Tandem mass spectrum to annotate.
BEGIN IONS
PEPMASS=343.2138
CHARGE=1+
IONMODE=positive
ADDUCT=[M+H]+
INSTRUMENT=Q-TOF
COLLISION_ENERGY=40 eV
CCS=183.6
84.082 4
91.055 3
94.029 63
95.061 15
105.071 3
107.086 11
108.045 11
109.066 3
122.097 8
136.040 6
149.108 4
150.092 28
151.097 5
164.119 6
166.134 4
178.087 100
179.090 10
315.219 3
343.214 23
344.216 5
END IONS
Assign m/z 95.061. C5H7N2+. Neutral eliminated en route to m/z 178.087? C9H15N3. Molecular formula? C19H26N4O2. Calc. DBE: 9. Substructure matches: amide; pyridine; pyrrolidine; pyrazole. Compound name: 4-{3-[(1-methyl-1H-pyrazol-4-yl)methyl]pyrrolidine-1-carbonyl}-6-(2-methylpropyl)pyridin-2-ol. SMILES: CC(C)Cc1cc(C(=O)N2CCC(Cc3cnn(C)c3)C2)cc(O)n1.
